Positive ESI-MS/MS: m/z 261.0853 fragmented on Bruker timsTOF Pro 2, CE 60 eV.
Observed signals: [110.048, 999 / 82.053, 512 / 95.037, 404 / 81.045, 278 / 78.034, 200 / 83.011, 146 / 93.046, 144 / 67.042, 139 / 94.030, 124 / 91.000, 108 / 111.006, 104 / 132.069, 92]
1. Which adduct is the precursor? [M+H]+
2. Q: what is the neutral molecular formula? C11H11F3N2O2
3. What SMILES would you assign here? C(=O)(CC(F)(F)F)N1CC(C)Oc2ncccc21
